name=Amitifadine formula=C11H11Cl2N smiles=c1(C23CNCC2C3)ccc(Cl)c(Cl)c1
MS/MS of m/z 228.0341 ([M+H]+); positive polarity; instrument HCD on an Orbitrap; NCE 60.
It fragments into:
>30%: 117.0572 / 141.0699 [C11H9+] / 152.0262 [C8H7ClN+] / 158.9764 [C7H5Cl2+] / 176.0390 [C11H9Cl+] / 185.9875 [C8H6Cl2N+] / 186.9953 [C8H7Cl2N+]
5-30%: 115.0542 [C9H7+] / 122.9995 [C7H4Cl+] / 125.0152 [C7H6Cl+] / 149.0153 [C9H6Cl+] / 150.0232 [C9H7Cl+] / 151.0184 [C8H6ClN+] / 171.9718 / 175.0313 [C11H8Cl+]
<5%: 65.0384 [C5H5+] / 139.0542 [C11H7+] / 140.0622 [C11H8+] / 182.9767 [C9H5Cl2+] / 195.9844 [C10H6Cl2+]
